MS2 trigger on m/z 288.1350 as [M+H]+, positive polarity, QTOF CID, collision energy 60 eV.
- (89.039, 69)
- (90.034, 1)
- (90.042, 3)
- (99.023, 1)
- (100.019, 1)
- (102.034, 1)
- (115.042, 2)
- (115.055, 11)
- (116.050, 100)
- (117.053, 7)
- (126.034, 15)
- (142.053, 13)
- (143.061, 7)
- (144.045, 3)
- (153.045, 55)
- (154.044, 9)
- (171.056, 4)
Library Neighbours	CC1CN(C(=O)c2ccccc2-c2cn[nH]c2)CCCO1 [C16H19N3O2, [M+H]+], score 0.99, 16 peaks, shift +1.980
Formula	C15H17N3O3
Fragments	153.045 C10H5N2+; 142.053 C9H6N2+; 126.034 C9H4N+; 116.050 C8H6N+; 89.039 C7H5+
Groups	amide, alcohol, benzene ring, morpholine, pyrazole
Smiles	O=C(c1ccccc1-c1cn[nH]c1)N1CCOC(CO)C1
